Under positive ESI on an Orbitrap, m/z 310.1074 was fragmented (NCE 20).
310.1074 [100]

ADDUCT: [M+H]+
NEUTRAL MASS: 309.1001
FORMULA: C18H15NO4
SMILES: COc1cccc2c(=O)cc(-c3ccc4c(c3)OCO4)n(C)c12
